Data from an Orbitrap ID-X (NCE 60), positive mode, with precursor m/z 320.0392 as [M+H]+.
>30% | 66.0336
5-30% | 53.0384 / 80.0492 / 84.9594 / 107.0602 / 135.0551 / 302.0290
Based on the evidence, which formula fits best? C14H14BrN3O. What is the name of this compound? N-(4-Bromo-3-methylphenyl)-5,6-dimethylpyrimidine-4-carboxamide. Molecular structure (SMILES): Cc1cc(NC(=O)c2ncnc(C)c2C)ccc1Br.
